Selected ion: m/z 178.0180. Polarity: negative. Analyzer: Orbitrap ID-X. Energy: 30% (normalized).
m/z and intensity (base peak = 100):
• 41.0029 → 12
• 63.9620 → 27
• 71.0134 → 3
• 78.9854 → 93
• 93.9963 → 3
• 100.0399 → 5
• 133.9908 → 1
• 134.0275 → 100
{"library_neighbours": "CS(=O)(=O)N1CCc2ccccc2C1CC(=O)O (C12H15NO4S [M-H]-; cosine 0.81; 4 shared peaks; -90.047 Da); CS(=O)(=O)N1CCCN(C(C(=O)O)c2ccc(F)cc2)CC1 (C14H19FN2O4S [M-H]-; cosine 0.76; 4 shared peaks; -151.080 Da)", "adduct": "[M-H]-", "formula": "C5H9NO4S", "fragments": "134.0275 C4H8NO2S-; 100.0399 C4H6NO2-; 78.9854 CH3O2S-; 63.9620 O2S-; 41.0029 C2HO-", "smiles": "CS(=O)(=O)N1CC(C(=O)O)C1"}
